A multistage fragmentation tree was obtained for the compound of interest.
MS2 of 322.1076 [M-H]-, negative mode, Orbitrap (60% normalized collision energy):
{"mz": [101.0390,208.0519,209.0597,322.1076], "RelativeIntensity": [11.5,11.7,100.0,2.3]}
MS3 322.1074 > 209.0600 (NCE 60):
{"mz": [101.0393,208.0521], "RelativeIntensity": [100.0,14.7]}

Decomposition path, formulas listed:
C19H16NO4- -(C5H7NO2)-> C14H9O2-
{"formula": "C19H17NO4", "class": "2-arylbenzofuran flavonoids", "smiles": "O=C(c1c(-c2ccccc2)oc2ccc(O)cc12)N1CCOCC1"}
